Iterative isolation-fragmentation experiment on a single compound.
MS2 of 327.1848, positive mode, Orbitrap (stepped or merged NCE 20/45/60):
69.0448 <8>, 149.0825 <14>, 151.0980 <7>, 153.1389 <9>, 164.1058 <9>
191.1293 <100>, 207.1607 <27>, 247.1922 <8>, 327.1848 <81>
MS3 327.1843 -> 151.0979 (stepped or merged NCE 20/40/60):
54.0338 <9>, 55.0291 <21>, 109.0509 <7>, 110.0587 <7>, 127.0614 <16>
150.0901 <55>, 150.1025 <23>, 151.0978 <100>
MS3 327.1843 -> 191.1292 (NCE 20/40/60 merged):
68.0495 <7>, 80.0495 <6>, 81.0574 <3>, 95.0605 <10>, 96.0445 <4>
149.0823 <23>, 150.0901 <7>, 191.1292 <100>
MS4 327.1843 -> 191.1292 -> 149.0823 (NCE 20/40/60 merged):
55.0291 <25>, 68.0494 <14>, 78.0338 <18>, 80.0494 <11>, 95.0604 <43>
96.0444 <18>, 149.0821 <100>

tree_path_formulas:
C15H27N4O2S+ -(C8H16O2S)-> C7H11N4+
C15H27N4O2S+ -(C5H12O2S)-> C10H15N4+ -(C3H6)-> C7H9N4+
ADDUCT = [M+H]+
FORMULA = C15H26N4O2S
SMILES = CC(C)(C)C1CCN(c2nnc(CS(C)(=O)=O)n2CC=C)C1
